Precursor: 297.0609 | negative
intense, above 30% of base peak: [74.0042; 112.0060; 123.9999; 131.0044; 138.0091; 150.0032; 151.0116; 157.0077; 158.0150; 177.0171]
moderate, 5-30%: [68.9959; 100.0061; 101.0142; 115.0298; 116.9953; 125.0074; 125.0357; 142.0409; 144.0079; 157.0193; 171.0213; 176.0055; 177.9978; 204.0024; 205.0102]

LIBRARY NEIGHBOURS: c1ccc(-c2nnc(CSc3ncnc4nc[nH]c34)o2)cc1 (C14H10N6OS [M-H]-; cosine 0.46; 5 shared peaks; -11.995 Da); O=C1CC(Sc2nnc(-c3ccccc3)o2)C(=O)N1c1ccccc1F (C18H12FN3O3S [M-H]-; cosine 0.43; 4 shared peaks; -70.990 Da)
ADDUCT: [M-H]-
CANDIDATE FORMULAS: C12H9F3N4O2 (+1.4 ppm), C13H18Cl2F2O (-7.0 ppm), C11H15N4O2PS (+9.5 ppm); 54 CHNOPSFCl formulas within 10 ppm
FORMULA: C12H9F3N4O2
SMILES: CN1C(=O)CN(c2ccc(C(F)(F)F)c(C#N)n2)CC1=O
INSTRUMENT: Bruker timsTOF Pro 2
COLLISION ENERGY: 60 eV
CCS: 160.9
